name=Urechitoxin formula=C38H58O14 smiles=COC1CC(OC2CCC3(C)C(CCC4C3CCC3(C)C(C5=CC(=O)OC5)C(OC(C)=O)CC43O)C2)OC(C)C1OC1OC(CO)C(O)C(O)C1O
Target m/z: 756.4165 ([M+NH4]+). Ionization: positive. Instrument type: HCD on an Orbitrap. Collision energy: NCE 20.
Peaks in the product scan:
(433.2592, 0.24) "C25H37O6+" / (373.2378, 0.63) "C23H33O4+" / (355.2273, 0.21) "C23H31O3+" / (337.2164, 0.09) "C23H29O2+" / (257.1017, 0.03) "C12H17O6+" / (189.0759, 0.05) "C8H13O5+"
(163.0601, 0.06) "C6H11O5+" / (145.0857, 0.70) "C7H13O3+" / (145.0493, 0.11) "C6H9O4+" / (113.0594, 1.00) "C6H9O2+" / (97.0644, 0.04) "C6H9O+" / (95.0488, 0.21) "C6H7O+"
(85.0280, 0.04) "C4H5O2+" / (69.0331, 0.37) "C4H5O+"
